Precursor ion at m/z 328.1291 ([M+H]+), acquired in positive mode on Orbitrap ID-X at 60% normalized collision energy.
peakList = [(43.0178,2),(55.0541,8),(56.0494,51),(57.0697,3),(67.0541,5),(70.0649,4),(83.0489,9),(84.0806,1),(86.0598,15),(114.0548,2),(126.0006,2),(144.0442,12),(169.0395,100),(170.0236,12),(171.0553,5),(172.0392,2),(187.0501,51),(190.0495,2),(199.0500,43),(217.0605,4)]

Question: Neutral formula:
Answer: C17H17N3O4
Question: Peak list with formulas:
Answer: 199.0500 C11H7N2O2+, 187.0501 C10H7N2O2+, 170.0236 C10H4NO2+, 169.0395 C10H5N2O+, 86.0598 C4H8NO+, 83.0489 C5H7O+, 56.0494 C3H6N+, 55.0541 C4H7+
Question: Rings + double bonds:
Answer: 11
Question: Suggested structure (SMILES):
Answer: O=C(Cn1cnc2c(oc3ccccc32)c1=O)NC1CCOCC1
